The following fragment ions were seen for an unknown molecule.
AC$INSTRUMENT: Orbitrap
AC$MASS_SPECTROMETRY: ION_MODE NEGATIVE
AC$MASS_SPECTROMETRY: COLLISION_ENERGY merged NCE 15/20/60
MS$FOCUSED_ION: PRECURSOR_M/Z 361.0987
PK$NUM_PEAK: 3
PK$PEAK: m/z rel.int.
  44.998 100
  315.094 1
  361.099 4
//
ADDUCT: [M+HCOO]-
FORMULA: C14H21ClN2O2S
SMILES: C1COC(C)(C)CC1NC(=O)NCCc1ccc(Cl)s1
